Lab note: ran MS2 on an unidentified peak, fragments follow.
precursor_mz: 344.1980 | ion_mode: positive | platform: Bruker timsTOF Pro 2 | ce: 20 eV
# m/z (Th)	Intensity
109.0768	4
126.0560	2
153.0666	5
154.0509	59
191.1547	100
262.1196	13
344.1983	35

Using [M+H]+, the arithmetic 344.1980 - 1.0073 gives 343.1907 Da for M.
Against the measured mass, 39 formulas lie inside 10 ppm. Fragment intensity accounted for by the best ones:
C12H25N9OS +1.3 ppm, 100%
C17H30NO4P -1.5 ppm, 100%
C19H25N3O3 +3.3 ppm, 100%
C14H26ClN7O +5.8 ppm, 100%
Candidate C19H25N3O3 preferred (+3.3 ppm, RDBE 9); candidates such as C12H25N9OS achieve the same coverage only with more heteroatom kinds.
Can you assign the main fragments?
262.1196 C13H16N3O3+, loss of C6H10
191.1547 C12H19N2+, loss of C7H7NO3
154.0509 C7H8NO3+, loss of C12H18N2
153.0666 C7H9N2O2+, loss of C12H17NO
109.0768 C6H9N2+, loss of C13H17NO3
Fragment-to-structure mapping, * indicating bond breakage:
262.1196 *N(C(=O)CCN1C(=O)CCC1=O)c1ccc(C)cn1
191.1547 *N(c1ccc(C)cn1)C1CCCCC1
154.0509 *C(=O)CCN1C(=O)CCC1=O
109.0768 *N(*)c1ccc(C)cn1
Compound: c1cc(N(C(=O)CCN2C(=O)CCC2=O)C2CCCCC2)ncc1C; Formula: C19H25N3O3
Alternative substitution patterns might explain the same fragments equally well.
